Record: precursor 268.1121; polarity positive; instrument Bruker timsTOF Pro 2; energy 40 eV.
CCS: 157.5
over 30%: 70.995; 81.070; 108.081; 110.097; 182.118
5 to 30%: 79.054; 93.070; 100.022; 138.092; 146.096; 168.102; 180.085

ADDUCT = [M+H]+
FORMULA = C12H17N3O2S
GROUPS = ester, methoxy, tertiary amine, pyrrolidine
SMILES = O=C(OC)C12CCCC1CN(Cc1csnn1)C2
